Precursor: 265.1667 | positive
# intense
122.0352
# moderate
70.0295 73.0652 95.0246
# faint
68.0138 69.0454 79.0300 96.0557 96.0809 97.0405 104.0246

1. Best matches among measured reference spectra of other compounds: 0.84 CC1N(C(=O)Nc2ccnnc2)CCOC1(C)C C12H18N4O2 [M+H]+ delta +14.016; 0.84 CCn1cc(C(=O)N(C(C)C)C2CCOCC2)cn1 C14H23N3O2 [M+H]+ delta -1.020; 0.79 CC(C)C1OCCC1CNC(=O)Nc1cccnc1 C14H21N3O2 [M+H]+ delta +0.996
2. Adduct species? [M+H]+
3. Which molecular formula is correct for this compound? C13H20N4O2
4. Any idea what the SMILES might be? CC1(C)CN(C(=O)Nc2ccncn2)CC(C)(C)O1
5. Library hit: 2,2,6,6-tetramethyl-N-(pyrimidin-4-yl)morpholine-4-carboxamide
6. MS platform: Bruker timsTOF Pro 2
7. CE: 60 eV
8. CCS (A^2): 169.3
